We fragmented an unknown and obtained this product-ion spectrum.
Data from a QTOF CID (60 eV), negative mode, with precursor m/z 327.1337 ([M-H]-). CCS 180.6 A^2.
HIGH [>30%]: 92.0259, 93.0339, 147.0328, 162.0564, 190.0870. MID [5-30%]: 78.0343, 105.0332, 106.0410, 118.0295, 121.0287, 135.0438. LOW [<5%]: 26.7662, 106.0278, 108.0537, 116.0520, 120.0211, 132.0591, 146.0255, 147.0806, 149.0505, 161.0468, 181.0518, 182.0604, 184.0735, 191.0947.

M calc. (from [M-H]-): 327.1337 + 1.0073 = 328.1410 Da
Accurate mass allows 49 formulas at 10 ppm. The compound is C18H20N2O4 (-4.1 ppm, 10 rings plus double bonds).
MS2 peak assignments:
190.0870 C11H12NO2-, loss of C7H7NO2
162.0564 C9H8NO2-, loss of C9H11NO2
147.0328 C8H5NO2-, loss of C10H14NO2
135.0438 C8H7O2-, loss of C10H12N2O2
121.0287 C7H5O2-, loss of C11H14N2O2
118.0295 C7H4NO-, loss of C11H15NO3
105.0332 C7H5O-, loss of C11H14N2O3
93.0339 C6H5O-, loss of C12H14N2O3
92.0259 C6H4O-, loss of C12H15N2O3
The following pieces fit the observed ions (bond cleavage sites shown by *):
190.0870 *Oc1cccc(C(=O)NC(*)CCC)c1
147.0328 *COc1cccc(C(=O)N*)c1
135.0438 *COc1cccc(C(*)=O)c1
121.0287 *Oc1cccc(C(*)=O)c1
Name: 2-({3-[(pyridin-3-yl)methoxy]phenyl}formamido)pentanoic acid; Formula: C18H20N2O4; SMILES: CCCC(NC(=O)c1cccc(OCc2cccnc2)c1)C(=O)O
